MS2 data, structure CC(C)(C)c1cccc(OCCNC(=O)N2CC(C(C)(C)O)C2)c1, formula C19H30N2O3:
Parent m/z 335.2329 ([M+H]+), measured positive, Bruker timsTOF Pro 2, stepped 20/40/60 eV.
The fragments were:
Intense (above 30% of base peak): 99.056 [C4H7N2O+], 185.129 [C9H17N2O2+], 335.234 [C19H31N2O3+]
Moderate (5-30%): 95.050 [C6H7O+], 98.097 [C6H12N+], 113.060 [C6H9O2+], 116.108 [C6H14NO+], 317.223 [C19H29N2O2+]
CCS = 194.1
